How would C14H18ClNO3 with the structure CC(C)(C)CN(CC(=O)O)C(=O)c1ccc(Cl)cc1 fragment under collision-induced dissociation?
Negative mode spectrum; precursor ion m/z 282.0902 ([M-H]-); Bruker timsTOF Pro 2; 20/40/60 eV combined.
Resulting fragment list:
strong (>30%): 111.0009 [C6H4Cl-] 202.1236 [C13H16NO-] 238.1008 [C13H17ClNO-] 282.0910 [C14H17ClNO3-]
medium (5-30%): 167.0141 210.1052 [C12H17ClN-] 220.0900 [C13H15ClN-] 236.0846 [C13H15ClNO-]
